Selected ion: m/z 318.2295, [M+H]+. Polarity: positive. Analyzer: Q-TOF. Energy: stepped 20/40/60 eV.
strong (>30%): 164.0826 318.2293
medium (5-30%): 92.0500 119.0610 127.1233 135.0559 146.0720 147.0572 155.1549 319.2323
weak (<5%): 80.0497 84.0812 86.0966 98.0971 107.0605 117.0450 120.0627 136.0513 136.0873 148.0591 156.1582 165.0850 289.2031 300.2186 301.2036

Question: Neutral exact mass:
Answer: 317.2216
Question: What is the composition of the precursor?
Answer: C17H28N5O+
Question: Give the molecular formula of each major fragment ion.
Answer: 164.0826 C8H10N3O+; 155.1549 C9H19N2+; 147.0572 C8H7N2O+; 146.0720 C8H8N3+; 135.0559 C7H7N2O+; 127.1233 C7H15N2+; 119.0610 C7H7N2+; 92.0500 C6H6N+
Question: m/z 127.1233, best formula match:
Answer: C7H15N2+
Question: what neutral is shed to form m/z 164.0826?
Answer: C9H18N2
Question: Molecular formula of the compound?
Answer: C17H27N5O
Question: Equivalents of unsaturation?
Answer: 7
Question: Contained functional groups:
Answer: amide; secondary amine; tertiary amine; piperidine; pyrrolidine; pyrazole
Question: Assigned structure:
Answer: C1(N2CCCCC2)CCN(C(=O)c2cn[nH]c2C2CCNC2)C1
